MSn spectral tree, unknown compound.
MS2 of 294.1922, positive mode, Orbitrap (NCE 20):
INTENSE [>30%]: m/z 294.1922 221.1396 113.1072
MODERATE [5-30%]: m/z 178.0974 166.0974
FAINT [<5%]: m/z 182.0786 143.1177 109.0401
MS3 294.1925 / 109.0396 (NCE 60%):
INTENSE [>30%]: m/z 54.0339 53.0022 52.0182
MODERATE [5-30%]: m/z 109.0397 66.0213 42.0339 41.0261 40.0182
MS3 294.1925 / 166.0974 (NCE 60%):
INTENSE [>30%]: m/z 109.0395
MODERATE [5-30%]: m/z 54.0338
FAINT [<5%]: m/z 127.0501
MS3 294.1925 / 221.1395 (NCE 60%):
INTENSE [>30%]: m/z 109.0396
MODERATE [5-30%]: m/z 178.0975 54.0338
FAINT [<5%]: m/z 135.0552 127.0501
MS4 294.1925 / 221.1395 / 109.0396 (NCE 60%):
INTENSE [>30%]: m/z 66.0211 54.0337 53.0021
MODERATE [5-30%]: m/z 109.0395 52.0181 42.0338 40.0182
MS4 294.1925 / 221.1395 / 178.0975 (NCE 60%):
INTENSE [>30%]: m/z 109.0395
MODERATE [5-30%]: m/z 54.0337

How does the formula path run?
C14H24N5O2+, minus C9H19N3O gives C5H5N2O+
C14H24N5O2+, minus C6H12N2O gives C8H12N3O+
C14H24N5O2+, minus C3H7NO gives C11H17N4O+, minus C6H12N2 gives C5H5N2O+
C14H24N5O2+, minus C3H7NO gives C11H17N4O+, minus C2H5N gives C9H12N3O+
1. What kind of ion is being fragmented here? [M+H]+
2. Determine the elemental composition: C14H23N5O2
3. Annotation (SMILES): CCNC(=O)CN1CCCN(C(=O)c2ccnn2C)CC1
